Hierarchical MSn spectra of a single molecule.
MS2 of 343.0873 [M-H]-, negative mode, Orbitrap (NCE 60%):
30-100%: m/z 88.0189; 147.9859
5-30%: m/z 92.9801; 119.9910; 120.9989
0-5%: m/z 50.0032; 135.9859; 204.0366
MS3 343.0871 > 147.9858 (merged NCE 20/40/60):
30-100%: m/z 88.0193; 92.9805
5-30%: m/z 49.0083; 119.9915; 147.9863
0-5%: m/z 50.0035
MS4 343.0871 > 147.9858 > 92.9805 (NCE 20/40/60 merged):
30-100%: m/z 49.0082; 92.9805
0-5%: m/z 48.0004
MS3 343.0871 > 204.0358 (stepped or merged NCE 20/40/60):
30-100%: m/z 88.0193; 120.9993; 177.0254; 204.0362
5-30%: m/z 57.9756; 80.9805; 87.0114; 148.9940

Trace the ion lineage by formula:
C16H15N4O3S- -(C9H13N3O2)-> C7H2NOS- -(C2HNO)-> C5HS-
C16H15N4O3S- -(C6H7N2O2)-> C10H8N2OS-
FORMULA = C16H16N4O3S
SMILES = Cn1nccc1CN(C(=O)c1cc2scc(C(=O)O)c2[nH]1)C1CC1
